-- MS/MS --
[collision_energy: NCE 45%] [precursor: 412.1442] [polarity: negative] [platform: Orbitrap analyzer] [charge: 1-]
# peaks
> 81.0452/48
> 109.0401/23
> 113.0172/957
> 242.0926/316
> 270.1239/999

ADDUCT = [M-H]-
PRECURSOR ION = C20H22N5O3S-
FRAGMENTS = 270.1239 C15H16N3O2-, 242.0926 C13H12N3O2-, 113.0172 C4H5N2S-
FORMULA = C20H23N5O3S
GROUPS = amide; imide; tertiary amine; urea; benzene ring; piperidine; thiazole
SMILES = Cc1csc(NC(=O)CN2CCC3(CC2)NC(=O)N(Cc2ccccc2)C3=O)n1
